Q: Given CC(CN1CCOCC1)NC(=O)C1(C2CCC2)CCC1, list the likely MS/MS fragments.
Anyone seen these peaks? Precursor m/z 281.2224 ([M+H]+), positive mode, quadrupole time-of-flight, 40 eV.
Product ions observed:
strong (>30%): 166.1235 112.0767 194.1547 138.0922
medium (5-30%): 95.0866 128.1080 109.1021 91.0555 81.0710 93.0707 100.0768 119.0863
CCS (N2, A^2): 169.2
